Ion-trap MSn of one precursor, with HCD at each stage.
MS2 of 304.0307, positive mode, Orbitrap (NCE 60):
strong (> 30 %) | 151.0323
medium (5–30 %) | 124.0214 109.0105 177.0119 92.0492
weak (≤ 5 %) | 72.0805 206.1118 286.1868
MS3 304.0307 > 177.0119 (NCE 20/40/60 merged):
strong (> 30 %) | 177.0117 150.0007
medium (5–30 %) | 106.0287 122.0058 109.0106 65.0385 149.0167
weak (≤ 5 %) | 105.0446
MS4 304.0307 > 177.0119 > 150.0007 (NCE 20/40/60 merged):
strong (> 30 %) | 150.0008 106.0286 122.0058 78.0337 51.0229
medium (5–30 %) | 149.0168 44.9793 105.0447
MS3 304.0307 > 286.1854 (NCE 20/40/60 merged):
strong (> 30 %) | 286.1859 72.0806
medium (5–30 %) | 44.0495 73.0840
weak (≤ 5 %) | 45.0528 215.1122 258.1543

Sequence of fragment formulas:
C14H11ClN3OS+ -(C6H6ClN)-> C8H5N2OS+ -(CHN)-> C7H4NOS+
1. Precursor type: [M+H]+
2. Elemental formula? C14H10ClN3OS
3. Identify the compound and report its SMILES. O=C(Nc1nc2ccccc2s1)Nc1ccccc1Cl
